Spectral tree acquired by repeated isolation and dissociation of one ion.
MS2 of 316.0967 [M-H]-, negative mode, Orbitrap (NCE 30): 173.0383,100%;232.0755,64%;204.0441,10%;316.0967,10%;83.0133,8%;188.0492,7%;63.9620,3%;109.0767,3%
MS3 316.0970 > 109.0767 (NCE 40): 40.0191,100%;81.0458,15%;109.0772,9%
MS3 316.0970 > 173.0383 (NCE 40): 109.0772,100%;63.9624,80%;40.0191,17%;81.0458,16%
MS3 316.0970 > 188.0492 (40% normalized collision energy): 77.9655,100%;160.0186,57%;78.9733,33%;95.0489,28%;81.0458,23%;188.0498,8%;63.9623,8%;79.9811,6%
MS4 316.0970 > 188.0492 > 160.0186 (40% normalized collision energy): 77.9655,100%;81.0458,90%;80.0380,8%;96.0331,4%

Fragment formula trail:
C12H18N3O5S- -(C6H9NO5S)-> C6H9N2-
C12H18N3O5S- -(C6H9NO3)-> C6H9N2O2S-
C12H18N3O5S- -(C6H8O3)-> C6H10N3O2S- -(C2H4)-> C4H6N3O2S-
formula	C12H19N3O5S
smiles	C(=O)(O)CC1CN(S(=O)(=O)c2cn(CC)c(C)n2)CCO1
